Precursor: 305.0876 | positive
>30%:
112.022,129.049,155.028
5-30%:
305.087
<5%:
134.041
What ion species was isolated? [M+H]+. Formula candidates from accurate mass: C14H13FN4OS (+3.0 ppm), C13H15ClF2N2O2 (+4.3 ppm), C17H12N4S (+6.8 ppm), C13H17FO5S (+7.4 ppm), C6H12ClF3N8O (+9.4 ppm); 57 CHNOPSFCl formulas within 10 ppm. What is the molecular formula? C14H13FN4OS. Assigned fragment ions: 155.028 C6H7N2OS+. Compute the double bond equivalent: 10. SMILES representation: Fc1cc(C#N)ccc1CNC(=O)NCc1nc(C)cs1. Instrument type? Bruker timsTOF Pro 2. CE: 20 eV. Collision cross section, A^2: 173.0.
